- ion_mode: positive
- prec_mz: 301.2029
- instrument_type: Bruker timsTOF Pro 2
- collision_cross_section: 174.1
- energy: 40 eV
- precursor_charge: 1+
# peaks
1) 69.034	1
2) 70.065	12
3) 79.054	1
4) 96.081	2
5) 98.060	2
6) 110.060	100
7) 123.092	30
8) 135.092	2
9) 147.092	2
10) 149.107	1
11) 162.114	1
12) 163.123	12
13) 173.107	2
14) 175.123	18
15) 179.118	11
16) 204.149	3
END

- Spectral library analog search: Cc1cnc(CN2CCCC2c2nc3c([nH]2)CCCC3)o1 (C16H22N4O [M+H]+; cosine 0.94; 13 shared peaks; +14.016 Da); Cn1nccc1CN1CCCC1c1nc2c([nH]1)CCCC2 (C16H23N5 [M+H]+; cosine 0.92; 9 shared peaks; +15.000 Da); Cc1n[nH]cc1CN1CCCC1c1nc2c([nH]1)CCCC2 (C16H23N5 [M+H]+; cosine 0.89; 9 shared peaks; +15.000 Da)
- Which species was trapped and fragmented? [M+H]+
- Which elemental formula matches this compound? C17H24N4O
- Assign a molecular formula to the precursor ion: C17H25N4O+
- Candidate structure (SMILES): Cc1nc(CN2CCCC2c2nc3c([nH]2)CCCC3)oc1C
